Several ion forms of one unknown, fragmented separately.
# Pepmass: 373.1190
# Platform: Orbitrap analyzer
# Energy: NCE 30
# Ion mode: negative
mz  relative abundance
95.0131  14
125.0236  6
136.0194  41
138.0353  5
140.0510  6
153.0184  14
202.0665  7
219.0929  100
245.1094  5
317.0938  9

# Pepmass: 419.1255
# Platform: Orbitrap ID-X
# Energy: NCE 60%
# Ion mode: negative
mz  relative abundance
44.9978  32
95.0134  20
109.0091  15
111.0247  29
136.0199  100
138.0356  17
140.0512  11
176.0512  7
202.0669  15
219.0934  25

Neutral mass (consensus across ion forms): 374.1263 from 373.1190 as [M-H]-; 374.1273 from 419.1255 as [M+HCOO]-
{"formula": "C19H19FN2O5", "fragments": "from the [M+HCOO]- precursor, 219.0934 C12H12FN2O-, 202.0669 C12H9FNO-, 138.0356 C7H5FNO-, 136.0199 C7H3FNO-, 95.0134 C5H3O2-", "smiles": "O=c1cc(CO)oc(CN2CCC(c3noc4cc(F)ccc34)CC2)c1O"}
